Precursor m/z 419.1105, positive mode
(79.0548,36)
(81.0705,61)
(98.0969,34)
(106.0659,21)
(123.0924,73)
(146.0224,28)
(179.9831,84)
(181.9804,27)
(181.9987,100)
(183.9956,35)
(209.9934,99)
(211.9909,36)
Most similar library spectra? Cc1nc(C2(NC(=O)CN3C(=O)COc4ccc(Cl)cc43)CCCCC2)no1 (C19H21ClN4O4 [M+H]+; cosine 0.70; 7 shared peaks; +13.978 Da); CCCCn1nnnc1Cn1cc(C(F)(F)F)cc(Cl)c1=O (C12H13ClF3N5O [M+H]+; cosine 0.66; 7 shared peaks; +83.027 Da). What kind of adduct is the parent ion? [M+H]+. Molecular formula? C17H18ClF3N4O3. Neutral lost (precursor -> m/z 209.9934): C10H15N3O2. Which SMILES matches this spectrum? Cc1nc(C2(NC(=O)Cn3cc(C(F)(F)F)cc(Cl)c3=O)CCCCC2)no1. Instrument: Bruker timsTOF Pro 2. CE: 60 eV. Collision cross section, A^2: 188.8.
